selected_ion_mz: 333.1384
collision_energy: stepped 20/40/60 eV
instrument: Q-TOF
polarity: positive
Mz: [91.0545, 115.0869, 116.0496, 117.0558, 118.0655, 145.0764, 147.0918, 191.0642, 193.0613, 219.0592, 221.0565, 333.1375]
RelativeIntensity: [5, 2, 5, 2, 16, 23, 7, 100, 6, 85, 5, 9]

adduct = [M+H]+
formula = C16H20N4O2S
smiles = Cc1nc(SCC(=O)NC2CCN(C)C2=O)c(C#N)c(C)c1C
